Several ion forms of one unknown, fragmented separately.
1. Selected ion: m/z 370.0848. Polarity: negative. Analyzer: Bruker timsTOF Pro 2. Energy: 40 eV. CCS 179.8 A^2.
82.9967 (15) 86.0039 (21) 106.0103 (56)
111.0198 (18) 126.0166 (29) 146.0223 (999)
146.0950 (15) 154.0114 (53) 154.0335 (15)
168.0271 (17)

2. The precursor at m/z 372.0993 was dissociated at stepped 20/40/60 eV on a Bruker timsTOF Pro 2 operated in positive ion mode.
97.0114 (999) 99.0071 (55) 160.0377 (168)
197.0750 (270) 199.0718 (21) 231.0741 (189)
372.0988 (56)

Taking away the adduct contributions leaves 371.0921 from 370.0848 as [M-H]-; 371.0920 from 372.0993 as [M+H]+.
{"formula": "C16H16F3N3O2S", "fragments": "from the [M+H]+ precursor, 231.0741 C10H10F3N2O+, 160.0377 C7H5F3N+", "smiles": "CN(CC(=O)NCc1cccs1)CC(=O)Nc1ccc(F)c(F)c1F", "name": "2-[methyl({[(2,3,4-trifluorophenyl)carbamoyl]methyl})amino]-N-[(thiophen-2-yl)methyl]acetamide"}
